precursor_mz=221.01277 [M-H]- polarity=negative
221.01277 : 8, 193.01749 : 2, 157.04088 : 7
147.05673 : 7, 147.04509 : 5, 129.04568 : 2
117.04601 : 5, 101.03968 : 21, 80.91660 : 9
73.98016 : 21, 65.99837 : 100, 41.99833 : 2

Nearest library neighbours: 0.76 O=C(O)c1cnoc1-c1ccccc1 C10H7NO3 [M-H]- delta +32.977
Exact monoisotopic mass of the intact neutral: 222.0196
Formulas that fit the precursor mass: C10H7ClN2O2 (+2.0 ppm), C6H8FN2O4P (-2.4 ppm), C7H8ClFN2O3 (-3.2 ppm), C8H6N4O2S (-5.0 ppm); 9 CHNOPSFCl formulas within 5 ppm
Suggest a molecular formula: C10H7ClN2O2
Any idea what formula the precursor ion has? C10H6ClN2O2-
Major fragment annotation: 157.04088 C9H5N2O-
Best-matching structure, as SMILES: O=c1cc(Cl)[nH]n(-c2ccccc2)c1=O
Instrument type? Orbitrap ID-X
Which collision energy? NCE 45%
